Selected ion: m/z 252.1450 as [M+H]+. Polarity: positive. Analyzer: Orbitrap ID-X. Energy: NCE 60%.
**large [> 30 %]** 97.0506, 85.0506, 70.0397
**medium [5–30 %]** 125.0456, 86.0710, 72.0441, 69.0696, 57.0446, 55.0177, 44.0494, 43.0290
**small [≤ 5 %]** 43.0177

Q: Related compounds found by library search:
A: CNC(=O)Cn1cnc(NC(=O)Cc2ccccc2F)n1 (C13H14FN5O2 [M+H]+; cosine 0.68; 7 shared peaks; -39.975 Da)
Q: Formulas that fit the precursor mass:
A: C11H25NOS2 (-0.1 ppm), C6H18ClN9 (+1.4 ppm), C11H17N5O2 (-2.0 ppm), C10H21NO6 (+3.3 ppm)
Q: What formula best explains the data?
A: C11H17N5O2
Q: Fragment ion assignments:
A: 97.0506 C3H5N4+, 85.0506 C2H5N4+, 70.0397 C2H4N3+
Q: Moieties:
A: amide
Q: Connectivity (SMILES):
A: CNC(=O)Cn1cnc(NC(=O)CCC2CC2)n1
